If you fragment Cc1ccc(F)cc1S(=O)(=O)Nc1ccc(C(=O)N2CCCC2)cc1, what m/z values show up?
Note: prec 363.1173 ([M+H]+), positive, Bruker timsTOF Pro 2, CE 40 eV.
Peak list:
| 363.118 | 4 | C18H20FN2O3S+;
| 292.045 | 32 | C14H11FNO3S+;
| 190.111 | 100 |;
| 120.045 | 14 |;
| 119.037 | 24 |;
| 109.046 | 2 | C7H6F+;
| 91.043 | 2 |
Collision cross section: 188.9
